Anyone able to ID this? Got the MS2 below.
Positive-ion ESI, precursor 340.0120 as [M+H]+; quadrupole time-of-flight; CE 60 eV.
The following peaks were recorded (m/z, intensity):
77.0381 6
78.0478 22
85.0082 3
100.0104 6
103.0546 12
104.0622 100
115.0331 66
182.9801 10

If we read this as [M+H]+, the neutral should be 340.0120 - 1.0073 = 339.0047 Da.
Allowing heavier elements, C13H14BrN3OS fits at +1.9 ppm (RDBE 8).
Breaking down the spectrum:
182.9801 C8H8Br+, loss of C5H7N3OS
115.0331 C4H7N2S+, loss of C9H8BrNO
104.0622 C8H8+, loss of C5H7BrN3OS
103.0546 C8H7+, loss of C5H8BrN3OS
100.0104 C3H4N2S+, loss of C10H11BrNO
78.0478 C6H6+, loss of C7H9BrN3OS
77.0381 C6H5+, loss of C7H10BrN3OS; phenyl
Annotation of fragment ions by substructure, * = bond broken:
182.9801 *C(C)c1ccc(Br)cc1
115.0331 *c1snnc1CC
104.0622 *c1ccc(C(*)C)cc1
103.0546 *c1ccc(C(*)C)cc1
Correct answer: CCc1nnsc1C(=O)NC(C)c1ccc(Br)cc1 with formula C13H14BrN3OS
